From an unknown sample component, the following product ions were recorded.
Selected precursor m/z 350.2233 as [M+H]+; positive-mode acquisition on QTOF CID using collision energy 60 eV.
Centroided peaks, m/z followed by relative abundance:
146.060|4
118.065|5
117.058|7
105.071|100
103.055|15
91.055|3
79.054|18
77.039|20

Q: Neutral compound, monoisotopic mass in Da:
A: 349.2154
Q: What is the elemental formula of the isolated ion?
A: C22H28N3O+
Q: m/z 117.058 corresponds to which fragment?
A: C8H7N+
Q: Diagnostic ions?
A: 91.055 = benzyl/tropylium, 77.039 = phenyl
Q: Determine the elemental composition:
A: C22H27N3O
Q: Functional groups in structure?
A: amide; tertiary amine; benzene ring; pyridine; piperidine
Q: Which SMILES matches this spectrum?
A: Cc1ccccc1CN1CCC(NC(=O)c2cccnc2C2CC2)CC1
Q: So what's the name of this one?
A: 2-cyclopropyl-N-{1-[(2-methylphenyl)methyl]piperidin-4-yl}pyridine-3-carboxamide
